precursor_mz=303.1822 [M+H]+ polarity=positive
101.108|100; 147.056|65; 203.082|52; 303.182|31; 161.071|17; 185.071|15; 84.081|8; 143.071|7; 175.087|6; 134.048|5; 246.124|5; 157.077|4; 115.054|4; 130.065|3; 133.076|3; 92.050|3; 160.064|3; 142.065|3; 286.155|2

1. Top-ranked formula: C16H22N4O2
2. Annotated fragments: 203.082 C11H11N2O2+, 185.071 C11H9N2O+, 161.071 C9H9N2O+, 147.056 C8H7N2O+, 101.108 C5H13N2+
3. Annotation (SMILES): CC1CNCCN1C(=O)CCCc1ccc2[nH]c(=O)[nH]c2c1
4. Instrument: Bruker timsTOF Pro 2
5. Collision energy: stepped 20/40/60 eV
6. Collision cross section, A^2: 174.4
